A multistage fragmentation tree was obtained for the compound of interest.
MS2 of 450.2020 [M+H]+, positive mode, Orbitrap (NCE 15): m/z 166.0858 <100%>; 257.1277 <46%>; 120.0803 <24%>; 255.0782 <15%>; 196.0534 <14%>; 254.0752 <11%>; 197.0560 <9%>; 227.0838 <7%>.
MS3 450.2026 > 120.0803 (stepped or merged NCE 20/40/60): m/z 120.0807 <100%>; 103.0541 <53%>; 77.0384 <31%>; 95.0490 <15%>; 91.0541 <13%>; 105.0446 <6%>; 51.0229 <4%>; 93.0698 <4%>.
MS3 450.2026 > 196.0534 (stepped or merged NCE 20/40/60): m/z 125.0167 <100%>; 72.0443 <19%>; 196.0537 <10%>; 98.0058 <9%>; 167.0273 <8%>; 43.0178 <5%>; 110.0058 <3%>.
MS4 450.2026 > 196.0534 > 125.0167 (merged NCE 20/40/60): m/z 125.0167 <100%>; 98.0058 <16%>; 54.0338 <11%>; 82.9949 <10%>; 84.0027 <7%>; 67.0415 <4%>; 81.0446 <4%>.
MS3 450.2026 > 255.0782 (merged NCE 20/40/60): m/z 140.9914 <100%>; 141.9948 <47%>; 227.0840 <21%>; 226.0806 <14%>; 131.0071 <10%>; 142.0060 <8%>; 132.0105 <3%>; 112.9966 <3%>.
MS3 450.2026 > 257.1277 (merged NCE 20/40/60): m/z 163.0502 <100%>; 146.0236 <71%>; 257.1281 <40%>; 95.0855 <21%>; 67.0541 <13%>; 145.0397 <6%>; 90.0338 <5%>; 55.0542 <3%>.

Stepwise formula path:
C25H28N3O5+ -(C17H18N2O5)-> C8H10N+
C25H28N3O5+ -(C12H20N3O3)-> C13H8O2+
C25H28N3O5+ -(C11H17NO2)-> C14H11N2O3+
C25H28N3O5+ -(C10H11NO3)-> C15H17N2O2+
Formula: C25H27N3O5
Smiles: O=C(NC(Cc1ccccc1)C(=O)O)C1CCC(Cn2c(=O)[nH]c3ccccc3c2=O)CC1
